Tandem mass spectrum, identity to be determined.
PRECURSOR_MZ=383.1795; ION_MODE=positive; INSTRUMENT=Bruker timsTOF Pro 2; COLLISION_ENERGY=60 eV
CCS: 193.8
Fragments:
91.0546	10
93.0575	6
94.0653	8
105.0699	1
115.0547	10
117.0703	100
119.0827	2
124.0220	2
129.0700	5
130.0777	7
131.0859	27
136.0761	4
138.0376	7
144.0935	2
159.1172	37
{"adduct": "[M+H]+", "formula": "C22H26N2O2S", "smiles": "N(C(C)=O)c1ccc(SCC(=O)NC(C)c2ccc3c(c2)CCCC3)cc1", "name": "2-[(4-acetamidophenyl)sulfanyl]-N-[1-(5,6,7,8-tetrahydronaphthalen-2-yl)ethyl]acetamide"}
